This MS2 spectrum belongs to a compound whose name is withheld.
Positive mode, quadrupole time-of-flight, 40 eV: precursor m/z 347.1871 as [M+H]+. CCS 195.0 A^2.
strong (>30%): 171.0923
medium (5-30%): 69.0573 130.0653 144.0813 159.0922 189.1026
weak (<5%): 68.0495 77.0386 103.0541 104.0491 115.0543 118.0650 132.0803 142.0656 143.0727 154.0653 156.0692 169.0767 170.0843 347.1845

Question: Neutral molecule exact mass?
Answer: 346.1794
Question: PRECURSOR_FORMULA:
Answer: C21H23N4O+
Question: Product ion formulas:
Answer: 189.1026 C11H13N2O+; 171.0923 C11H11N2+; 159.0922 C10H11N2+; 144.0813 C10H10N+; 143.0727 C10H9N+; 130.0653 C9H8N+; 104.0491 C7H6N+; 69.0573 C4H7N+
Question: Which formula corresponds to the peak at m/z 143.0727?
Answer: C10H9N+
Question: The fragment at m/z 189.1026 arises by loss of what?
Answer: C10H10N2
Question: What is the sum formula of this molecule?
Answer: C21H22N4O
Question: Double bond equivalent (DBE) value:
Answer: 13
Question: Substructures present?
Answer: lactam, aniline nitrogen, benzene ring, pyrazole
Question: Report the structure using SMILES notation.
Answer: Cc1nn(-c2ccccc2)cc1CNc1ccc2c(c1)CCCC(=O)N2
